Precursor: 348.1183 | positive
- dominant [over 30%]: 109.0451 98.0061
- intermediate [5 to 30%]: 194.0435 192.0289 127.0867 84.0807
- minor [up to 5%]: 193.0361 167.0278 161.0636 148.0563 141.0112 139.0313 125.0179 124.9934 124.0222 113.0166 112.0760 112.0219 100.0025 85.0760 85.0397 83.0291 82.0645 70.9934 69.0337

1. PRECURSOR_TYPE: [M+H]+
2. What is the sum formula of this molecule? C17H18FN3O2S
3. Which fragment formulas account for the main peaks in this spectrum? 194.0435 C10H9FNS+, 193.0361 C10H8FNS+, 192.0289 C10H7FNS+, 127.0867 C6H11N2O+, 109.0451 C7H6F+, 98.0061 C4H4NS+, 85.0760 C4H9N2+, 84.0807 C5H10N+
4. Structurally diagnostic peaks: 109.0451 = fluorobenzyl
5. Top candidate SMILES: CC1(C)C(=O)NCCN1C(=O)c1cnc(Cc2ccc(F)cc2)s1
6. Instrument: Bruker timsTOF Pro 2
7. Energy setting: 60 eV
8. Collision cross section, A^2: 188.5
